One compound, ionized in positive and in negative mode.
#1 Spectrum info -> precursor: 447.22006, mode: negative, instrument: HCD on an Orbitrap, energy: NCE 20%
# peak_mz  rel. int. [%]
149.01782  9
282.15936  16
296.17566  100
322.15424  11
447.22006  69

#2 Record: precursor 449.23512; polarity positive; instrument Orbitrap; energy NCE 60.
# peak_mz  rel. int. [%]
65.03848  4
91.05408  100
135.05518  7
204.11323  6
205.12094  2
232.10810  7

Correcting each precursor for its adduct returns 448.2273 from 447.22006 as [M-H]-; 448.2278 from 449.23512 as [M+H]+.
Formula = C26H29FN4O2
Fragments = from the [M+H]+ precursor, 232.10810 C12H14N3O2+; 204.11323 C11H14N3O+; 135.05518 C7H7N2O+; 91.05408 C7H7+
Smiles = CC(C)c1nc2c(c(=O)n1CC(=O)NCc1ccc(F)cc1)CCN(Cc1ccccc1)C2
